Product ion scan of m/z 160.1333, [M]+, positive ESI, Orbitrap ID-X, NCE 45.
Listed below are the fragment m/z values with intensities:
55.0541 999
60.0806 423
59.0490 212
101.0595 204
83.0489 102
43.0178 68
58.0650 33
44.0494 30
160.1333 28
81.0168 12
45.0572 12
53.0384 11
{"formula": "C8H18NO2+", "name": "delta-Valerobetaine", "smiles": "C(CCC(=O)O)C[N+](C)(C)C"}
